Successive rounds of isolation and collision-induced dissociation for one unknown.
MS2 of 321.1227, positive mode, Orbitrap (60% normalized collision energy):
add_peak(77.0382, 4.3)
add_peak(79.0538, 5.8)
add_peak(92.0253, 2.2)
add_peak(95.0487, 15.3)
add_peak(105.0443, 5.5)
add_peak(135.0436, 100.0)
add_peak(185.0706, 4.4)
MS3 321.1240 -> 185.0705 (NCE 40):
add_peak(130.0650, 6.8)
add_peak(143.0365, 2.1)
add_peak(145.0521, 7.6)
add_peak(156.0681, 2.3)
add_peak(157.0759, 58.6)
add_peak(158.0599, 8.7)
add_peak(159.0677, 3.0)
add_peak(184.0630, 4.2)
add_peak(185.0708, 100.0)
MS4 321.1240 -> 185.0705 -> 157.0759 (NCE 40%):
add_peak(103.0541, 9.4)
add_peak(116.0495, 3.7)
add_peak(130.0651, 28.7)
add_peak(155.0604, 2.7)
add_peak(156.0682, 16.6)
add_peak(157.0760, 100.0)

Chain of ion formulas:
C19H17N2O3+ -(C8H8O2)-> C11H9N2O+ -(CO)-> C10H9N2+
ADDUCT	[M+H]+
FORMULA	C19H16N2O3
CLASS	Organoheterocyclic compounds > Isoquinolines and derivatives > Isoquinolones and derivatives
SMILES	COc1ccccc1C(=O)N1CCn2c1cc1ccccc1c2=O
